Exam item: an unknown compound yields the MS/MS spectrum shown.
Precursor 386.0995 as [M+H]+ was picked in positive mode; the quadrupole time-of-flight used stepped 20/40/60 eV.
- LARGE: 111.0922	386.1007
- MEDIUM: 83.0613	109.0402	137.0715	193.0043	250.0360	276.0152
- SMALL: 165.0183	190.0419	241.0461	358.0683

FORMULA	C16H15ClF3N5O
SMILES	CCn1nc(C)cc1C(=O)Nc1nc2c(Cl)cccc2n1CC(F)(F)F
